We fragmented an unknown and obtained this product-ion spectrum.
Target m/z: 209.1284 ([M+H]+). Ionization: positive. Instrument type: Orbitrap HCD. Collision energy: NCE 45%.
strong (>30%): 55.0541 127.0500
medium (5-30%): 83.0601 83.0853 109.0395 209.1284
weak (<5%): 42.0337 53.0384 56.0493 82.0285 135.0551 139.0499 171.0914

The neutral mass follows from [M+H]+ as 209.1284 - 1.0073 = 208.1211 Da.
Considering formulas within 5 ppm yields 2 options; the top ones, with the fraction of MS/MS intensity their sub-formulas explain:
C11H16N2O2 -0.3 ppm, 99%
C6H17ClN6 +3.9 ppm, 62%
Most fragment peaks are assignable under C11H16N2O2, so it is kept (-0.3 ppm, RDBE 5).
Candidate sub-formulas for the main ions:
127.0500 C5H7N2O2+, loss of C6H10
109.0395 C5H5N2O+, loss of C6H12O
83.0853 C6H11+, loss of C5H6N2O2
83.0601 C4H7N2+, loss of C7H10O2
55.0541 C4H7+, loss of C7H10N2O2
For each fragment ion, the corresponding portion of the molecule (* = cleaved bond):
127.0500 *c1nn(C)cc1C(=O)O
109.0395 *C(=O)c1cn(C)nc1*
83.0853 *C1CCCCC1
83.0601 *c1cn(C)nc1*
The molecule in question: 3-cyclohexyl-1-methyl-1H-pyrazole-4-carboxylic acid (C11H16N2O2), SMILES Cn1cc(C(=O)O)c(C2CCCCC2)n1.
